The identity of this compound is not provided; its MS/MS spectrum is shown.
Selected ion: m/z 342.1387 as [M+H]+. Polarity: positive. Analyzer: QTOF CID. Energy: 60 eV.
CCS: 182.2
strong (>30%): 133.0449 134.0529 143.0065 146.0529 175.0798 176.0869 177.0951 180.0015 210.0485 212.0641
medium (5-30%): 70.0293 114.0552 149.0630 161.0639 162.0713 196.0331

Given [M+H]+, one obtains M = 342.1387 - 1.0073 = 341.1314 Da.
Of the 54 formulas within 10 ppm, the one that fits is C16H21ClFN3O2 (+2.3 ppm, RDBE 7).
Explained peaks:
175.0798 C11H10FN+, loss of C5H12ClN2O2
146.0529 C10H7F+, loss of C6H15ClN3O2
143.0065 C7H5ClF+, loss of C9H17N3O2
134.0529 C9H7F+, loss of C7H15ClN3O2
133.0449 C9H6F+, loss of C7H16ClN3O2
Parts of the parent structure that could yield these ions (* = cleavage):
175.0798 *c1ccc(C2C(*)CCN2C)cc1F
143.0065 *C(*)c1ccc(Cl)c(F)c1
Confirmed: CN1CCC(NC(=O)N2CCOCC2)C1c1ccc(Cl)c(F)c1 (C16H21ClFN3O2).
